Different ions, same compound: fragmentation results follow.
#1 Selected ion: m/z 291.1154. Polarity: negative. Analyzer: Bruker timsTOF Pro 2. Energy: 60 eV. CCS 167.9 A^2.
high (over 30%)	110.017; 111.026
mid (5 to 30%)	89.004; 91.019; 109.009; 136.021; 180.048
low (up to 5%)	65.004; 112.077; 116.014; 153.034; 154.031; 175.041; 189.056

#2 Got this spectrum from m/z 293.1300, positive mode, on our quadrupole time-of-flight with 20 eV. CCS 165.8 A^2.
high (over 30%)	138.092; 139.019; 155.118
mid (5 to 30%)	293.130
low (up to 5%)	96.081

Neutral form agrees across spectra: 292.1227 from 291.1154 as [M-H]-; 292.1227 from 293.1300 as [M+H]+.
What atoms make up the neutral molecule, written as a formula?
C15H17FN2O3
Determine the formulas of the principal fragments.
from the [M+H]+ precursor, 155.118 C8H15N2O+; 139.019 C7H4FO2+; 138.092 C8H12NO+
Suggested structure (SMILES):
Cc1noc(C)c1CC(C)NC(=O)c1ccc(F)cc1O
